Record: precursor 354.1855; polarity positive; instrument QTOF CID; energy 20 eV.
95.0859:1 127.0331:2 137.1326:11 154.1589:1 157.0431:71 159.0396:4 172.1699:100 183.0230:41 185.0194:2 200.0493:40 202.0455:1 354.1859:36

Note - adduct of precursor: [M+H]+. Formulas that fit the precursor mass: C17H27N3O3S (+2.6 ppm), C16H30Cl2FN3 (-5.3 ppm), C14H29Cl2N5O (+9.4 ppm); 43 CHNOPSFCl formulas within 10 ppm. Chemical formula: C17H27N3O3S. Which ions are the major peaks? 172.1699 C10H22NO+, 157.0431 C6H9N2OS+, 137.1326 C10H17+. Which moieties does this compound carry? alcohol; urea; thiazole. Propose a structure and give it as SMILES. CC1(C)CC(C)CC(CO)(NC(=O)Nc2nc3c(s2)COCC3)C1.
